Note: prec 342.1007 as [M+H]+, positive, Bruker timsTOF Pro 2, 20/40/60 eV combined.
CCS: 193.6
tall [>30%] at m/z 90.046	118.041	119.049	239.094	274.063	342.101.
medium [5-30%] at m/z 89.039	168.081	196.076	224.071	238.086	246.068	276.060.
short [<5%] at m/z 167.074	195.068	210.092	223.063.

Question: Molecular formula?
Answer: C18H16ClN3O2
Question: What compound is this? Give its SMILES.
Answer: COc1ccc(Cl)c(NC(=O)c2ccc(Cn3ccnc3)cc2)c1
